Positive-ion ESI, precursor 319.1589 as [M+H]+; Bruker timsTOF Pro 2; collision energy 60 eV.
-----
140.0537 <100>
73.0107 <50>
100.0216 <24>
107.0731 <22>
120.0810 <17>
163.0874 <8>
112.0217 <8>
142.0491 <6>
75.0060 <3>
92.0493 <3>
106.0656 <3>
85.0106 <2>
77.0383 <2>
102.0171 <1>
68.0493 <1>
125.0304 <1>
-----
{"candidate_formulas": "C16H22N4OS (+0.6 ppm), C13H23FN4O2S (-3.0 ppm), C10H25Cl2FN6 (+4.5 ppm), C9H19FN10S (+5.4 ppm); 34 CHNOPSFCl formulas within 10 ppm", "formula": "C16H22N4OS", "groups": "urea, pyridine, thiazole", "smiles": "Cc1ccc(CCNC(=O)NC(C)(C)c2ncc(C)s2)cn1"}
